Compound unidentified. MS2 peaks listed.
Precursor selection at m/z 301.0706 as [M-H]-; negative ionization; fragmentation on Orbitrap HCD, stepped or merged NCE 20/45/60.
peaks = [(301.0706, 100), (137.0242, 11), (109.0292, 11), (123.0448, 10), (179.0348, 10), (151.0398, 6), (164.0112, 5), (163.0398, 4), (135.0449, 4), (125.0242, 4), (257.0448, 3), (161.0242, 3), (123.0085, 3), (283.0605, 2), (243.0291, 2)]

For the [M-H]- case the neutral comes to 301.0706 + 1.0073 = 302.0779 Da.
How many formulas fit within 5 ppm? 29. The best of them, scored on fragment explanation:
C11H15ClN4O4 -1.0 ppm, 97%
C14H16F2O3S -3.1 ppm, 100%
C16H14O6 -3.8 ppm, 100%
Parsimony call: C16H14O6 (-3.8 ppm, RDBE 10) beats C14H16F2O3S, which covers the fragments equally but needs more heteroatom kinds.
Fragment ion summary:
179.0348 C9H7O4-, loss of C7H6O2
151.0398 C8H7O3-, loss of C8H6O3
137.0242 C7H5O3-, loss of C9H8O3
123.0448 C7H7O2-, loss of C9H6O4
109.0292 C6H5O2-, loss of C10H8O4
Proposed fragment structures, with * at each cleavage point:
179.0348 *C1c2ccc(O)c(O)c2OCC1(*)O
137.0242 *COc1c(*)ccc(O)c1O
123.0448 *Cc1cc(O)c(O)cc1*
Chemical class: Benzopyrans / 1-benzopyrans
Solution: Hematoxylin (C16H14O6), SMILES Oc1cc2c(cc1O)C1c3ccc(O)c(O)c3OCC1(O)C2.
